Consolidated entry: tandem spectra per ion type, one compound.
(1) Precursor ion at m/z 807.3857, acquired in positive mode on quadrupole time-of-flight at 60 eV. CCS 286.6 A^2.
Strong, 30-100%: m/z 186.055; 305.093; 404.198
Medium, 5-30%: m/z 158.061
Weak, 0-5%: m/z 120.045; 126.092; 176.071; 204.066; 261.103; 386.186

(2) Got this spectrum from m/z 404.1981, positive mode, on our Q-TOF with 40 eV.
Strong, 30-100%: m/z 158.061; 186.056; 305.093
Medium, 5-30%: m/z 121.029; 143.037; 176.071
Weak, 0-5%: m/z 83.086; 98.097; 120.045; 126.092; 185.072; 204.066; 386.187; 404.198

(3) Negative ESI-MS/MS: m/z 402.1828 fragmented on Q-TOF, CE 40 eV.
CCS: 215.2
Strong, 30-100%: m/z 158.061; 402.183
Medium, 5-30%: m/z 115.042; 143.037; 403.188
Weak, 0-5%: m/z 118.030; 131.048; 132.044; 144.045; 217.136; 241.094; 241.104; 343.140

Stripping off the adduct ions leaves 403.1892 from 807.3857 as [2M+H]+, 403.1908 from 404.1981 as [M+H]+, 403.1901 from 402.1828 as [M-H]-.
Q: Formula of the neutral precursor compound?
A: C24H25N3O3
Q: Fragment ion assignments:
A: from the [M+H]+ precursor, 305.093 C18H13N2O3+, 186.056 C11H8NO2+, 158.061 C10H8NO+, 143.037 C9H5NO+, 126.092 C7H12NO+
Q: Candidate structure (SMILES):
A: N1(C(=O)c2ccc(NC(=O)c3cc4ccccc4c(OC)n3)cc2)CCCCCC1
